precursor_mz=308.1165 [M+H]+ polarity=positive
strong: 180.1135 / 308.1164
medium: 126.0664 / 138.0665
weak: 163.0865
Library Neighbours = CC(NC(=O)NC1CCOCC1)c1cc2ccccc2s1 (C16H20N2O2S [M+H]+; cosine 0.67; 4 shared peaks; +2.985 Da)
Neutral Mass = 307.1088
Candidate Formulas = C15H18ClN3O2 (+1.5 ppm), C11H19FN3O4P (-1.6 ppm), C7H16F3N5O5 (-3.7 ppm); 41 CHNOPSFCl formulas within 10 ppm
Formula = C15H18ClN3O2
Precursor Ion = C15H19ClN3O2+
Fragments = 180.1135 C9H14N3O+, 138.0665 C6H8N3O+, 126.0664 C5H8N3O+
Smiles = CCC(CNc1nccn(C)c1=O)Oc1ccccc1Cl
Instrument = Bruker timsTOF Pro 2
Collision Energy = 20 eV
Ccs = 167.6
